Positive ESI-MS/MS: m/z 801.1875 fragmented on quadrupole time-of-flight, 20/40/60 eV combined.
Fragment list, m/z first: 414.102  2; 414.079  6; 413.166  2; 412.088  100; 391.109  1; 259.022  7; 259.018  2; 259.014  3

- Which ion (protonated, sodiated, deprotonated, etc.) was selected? [2M+Na]+
- Proposed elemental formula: C17H19N5O2S2
